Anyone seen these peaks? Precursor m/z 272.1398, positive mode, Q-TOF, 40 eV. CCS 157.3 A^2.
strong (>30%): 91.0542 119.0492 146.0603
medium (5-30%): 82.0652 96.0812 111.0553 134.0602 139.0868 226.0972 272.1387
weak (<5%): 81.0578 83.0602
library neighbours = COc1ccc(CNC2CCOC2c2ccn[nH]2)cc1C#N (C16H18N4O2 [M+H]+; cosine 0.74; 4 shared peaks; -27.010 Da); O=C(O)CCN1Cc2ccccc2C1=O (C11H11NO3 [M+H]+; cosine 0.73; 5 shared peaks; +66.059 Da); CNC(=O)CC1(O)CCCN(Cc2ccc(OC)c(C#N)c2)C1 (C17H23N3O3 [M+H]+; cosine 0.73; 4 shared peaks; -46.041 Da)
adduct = [M+H-CH3OH]+
formula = C16H21N3O3
fragments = 146.0603 C9H8NO+, 119.0492 C8H7O+, 91.0542 C7H7+
smiles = COCc1ccccc1C(=O)N1CCC2C(C1)NC(=O)N2C
